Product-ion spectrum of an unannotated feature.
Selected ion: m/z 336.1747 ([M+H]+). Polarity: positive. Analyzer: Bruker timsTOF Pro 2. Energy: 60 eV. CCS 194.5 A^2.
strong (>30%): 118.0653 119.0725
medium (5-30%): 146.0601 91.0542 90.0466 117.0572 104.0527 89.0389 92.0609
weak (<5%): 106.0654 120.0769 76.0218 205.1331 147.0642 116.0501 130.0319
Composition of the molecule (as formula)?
C17H25N3O2S
Compound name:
2-({4-[2-oxo-2-(thiomorpholin-4-yl)ethyl]phenyl}amino)-N-propylacetamide
What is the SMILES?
CCCNC(=O)CNc1ccc(CC(=O)N2CCSCC2)cc1
